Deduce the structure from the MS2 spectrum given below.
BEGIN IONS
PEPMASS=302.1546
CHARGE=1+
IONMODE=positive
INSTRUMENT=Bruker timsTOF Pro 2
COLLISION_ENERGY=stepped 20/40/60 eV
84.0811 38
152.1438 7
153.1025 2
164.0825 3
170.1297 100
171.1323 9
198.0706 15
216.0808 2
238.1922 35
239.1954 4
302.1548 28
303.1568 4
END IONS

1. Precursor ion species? [M+H]+
2. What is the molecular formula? C13H23N3O3S
3. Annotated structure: CC1CC(S(=O)(=O)N2CCCC(N3CCNC3=O)C2)C1
